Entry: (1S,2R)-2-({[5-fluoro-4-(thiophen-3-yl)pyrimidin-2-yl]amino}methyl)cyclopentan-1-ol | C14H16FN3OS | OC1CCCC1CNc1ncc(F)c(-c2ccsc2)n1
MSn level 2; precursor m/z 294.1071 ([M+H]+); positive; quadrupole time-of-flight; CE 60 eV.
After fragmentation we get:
strong (>30%): 151.9969 179.0079 208.0346
medium (5-30%): 79.0550 108.0247 127.0017 159.0016 196.0342
CCS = 165.8
